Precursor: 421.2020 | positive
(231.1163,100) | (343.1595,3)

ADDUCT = [M+H]+
FORMULA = C19H28N6O3S
FRAGMENTS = 231.1163 C10H19N2O2S+
SMILES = Cc1cc(C)n(-c2cc(OCC3CCN(S(=O)(=O)N4CCCC4)CC3)ncn2)n1
INSTRUMENT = Orbitrap ID-X
COLLISION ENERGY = 20% (normalized)
